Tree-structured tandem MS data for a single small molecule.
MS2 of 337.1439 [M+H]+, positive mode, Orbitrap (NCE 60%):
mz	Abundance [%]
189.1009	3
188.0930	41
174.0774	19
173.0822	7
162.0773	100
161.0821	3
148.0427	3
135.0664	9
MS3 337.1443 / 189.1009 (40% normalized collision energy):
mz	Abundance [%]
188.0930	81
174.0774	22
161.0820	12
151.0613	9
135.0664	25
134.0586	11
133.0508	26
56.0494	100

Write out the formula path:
C14H21N6O2S+, minus C5H10NO2S gives C9H11N5+
FORMULA: C14H20N6O2S
SMILES: CN(CC1CN(c2ncnc3ncn(C)c23)C1)S(=O)(=O)C1CC1
